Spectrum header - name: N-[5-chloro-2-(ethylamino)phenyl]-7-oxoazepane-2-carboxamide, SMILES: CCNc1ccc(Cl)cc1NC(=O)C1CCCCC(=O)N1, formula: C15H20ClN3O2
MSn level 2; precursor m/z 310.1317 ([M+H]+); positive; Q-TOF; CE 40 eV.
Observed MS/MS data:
- 30-100%: 112.077 [C6H10NO+], 142.030 [C9H4NO+], 181.054 [C9H10ClN2+], 205.054 [C11H10ClN2+], 219.069 [C12H12ClN2+], 220.077, 233.085 [C13H14ClN2+], 247.101 [C14H16ClN2+], 275.096 [C15H16ClN2O+]
- 5-30%: 84.082 [C5H10N+], 153.022 [C7H6ClN2+], 166.030, 171.069 [C8H12ClN2+], 191.038 [C10H8ClN2+], 192.045, 193.053 [C10H10ClN2+], 218.061, 231.069 [C13H12ClN2+], 247.064 [C13H12ClN2O+], 292.122 [C15H19ClN3O+]
CCS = 174.7
